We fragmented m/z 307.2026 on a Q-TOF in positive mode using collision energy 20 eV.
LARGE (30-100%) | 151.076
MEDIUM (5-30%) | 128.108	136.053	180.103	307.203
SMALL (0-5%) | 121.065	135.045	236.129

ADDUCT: [M+H]+
NEUTRAL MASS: 306.1943
PRECURSOR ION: C17H27N2O3+
FRAGMENTS: 180.103 C10H14NO2+; 151.076 C9H11O2+; 136.053 C8H8O2+; 128.108 C7H14NO+
FORMULA: C17H26N2O3
RDBE: 6
GROUPS: methoxy, secondary amine, tertiary amine, benzene ring, morpholine
SMILES: COc1cccc(CNCC2CN(C3CC3)CCO2)c1OC
